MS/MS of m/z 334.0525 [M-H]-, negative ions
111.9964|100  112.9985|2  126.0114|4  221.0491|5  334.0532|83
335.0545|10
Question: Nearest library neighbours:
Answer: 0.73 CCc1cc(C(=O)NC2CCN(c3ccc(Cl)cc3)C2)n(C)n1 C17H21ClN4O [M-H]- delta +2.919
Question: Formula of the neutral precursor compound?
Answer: C16H15Cl2N3O
Question: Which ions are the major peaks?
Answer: 221.0491 C11H10ClN2O-, 126.0114 C6H5ClN-, 111.9964 C5H3ClN-
Question: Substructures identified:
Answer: amide; aniline nitrogen; benzene ring; pyridine; pyrrolidine; aryl chloride
Question: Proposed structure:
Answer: O=C(NC1CCN(c2cccc(Cl)c2)C1)c1ccncc1Cl
Question: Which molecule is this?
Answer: 3-chloro-N-[1-(3-chlorophenyl)pyrrolidin-3-yl]pyridine-4-carboxamide
Question: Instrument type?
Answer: Bruker timsTOF Pro 2
Question: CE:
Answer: 20/40 eV combined
Question: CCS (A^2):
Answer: 180.6
